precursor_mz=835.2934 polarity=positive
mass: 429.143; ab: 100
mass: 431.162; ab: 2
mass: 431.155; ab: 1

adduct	[2M+Na]+
formula	C23H22N2O5
fragments	429.143 C23H22N2NaO5+
instrument	Bruker timsTOF Pro 2
collision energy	40 eV
ccs	283.3
